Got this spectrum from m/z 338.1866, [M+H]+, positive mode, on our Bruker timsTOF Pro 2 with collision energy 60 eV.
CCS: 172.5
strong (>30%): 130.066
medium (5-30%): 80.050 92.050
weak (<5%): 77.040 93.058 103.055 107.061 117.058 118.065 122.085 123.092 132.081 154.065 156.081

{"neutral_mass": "337.1790", "candidate_formulas": "C20H23N3O2 (+0.9 ppm), C15H23F4N3O (+4.7 ppm), C13H20FN9O (+5.5 ppm), C12H28ClN7S (-6.6 ppm); 30 CHNOPSFCl formulas within 10 ppm", "formula": "C20H23N3O2", "fragments": "132.081 C9H10N+; 130.066 C9H8N+; 107.061 C6H7N2+; 92.050 C6H6N+; 80.050 C5H6N+", "rdbe": "11", "smiles": "CC(=O)N1CC(CCC(=O)N(C)Cc2ccncc2)c2ccccc21"}
